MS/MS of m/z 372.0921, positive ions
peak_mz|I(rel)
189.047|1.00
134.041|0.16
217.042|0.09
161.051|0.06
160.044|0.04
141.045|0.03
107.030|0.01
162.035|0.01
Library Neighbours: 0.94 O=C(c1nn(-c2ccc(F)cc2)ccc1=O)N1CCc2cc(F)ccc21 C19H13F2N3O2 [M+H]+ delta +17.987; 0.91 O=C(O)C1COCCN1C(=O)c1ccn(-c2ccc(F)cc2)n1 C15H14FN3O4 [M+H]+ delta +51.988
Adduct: [M+H]+
Neutral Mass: 371.0837
Candidate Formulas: C16H16ClF2N3O3 (0.0 ppm), C10H19F5N3O2PS (-2.0 ppm), C19H15ClFN3O2 (+3.1 ppm), C12H20ClF2N5S2 (+8.5 ppm); 129 CHNOPSFCl formulas within 10 ppm
Formula: C19H15ClFN3O2
Rdbe: 13
Smiles: CCN(C(=O)c1nn(-c2ccc(F)cc2)ccc1=O)c1ccc(Cl)cc1
Instrument: Bruker timsTOF Pro 2
Collision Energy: 40 eV
Ccs: 176.3
